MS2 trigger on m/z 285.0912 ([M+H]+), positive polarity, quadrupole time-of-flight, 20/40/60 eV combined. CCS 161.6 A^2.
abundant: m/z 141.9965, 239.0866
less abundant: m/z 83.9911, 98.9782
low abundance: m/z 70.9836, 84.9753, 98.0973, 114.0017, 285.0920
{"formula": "C12H16N2O4S", "fragments": "239.0866 C11H15N2O2S+", "neutral_losses": "CH2O2 (formic acid (or H2O + CO)) to 239.0866", "smiles": "Cc1nc(C)c(C(=O)N2CCOCC2CC(=O)O)s1"}
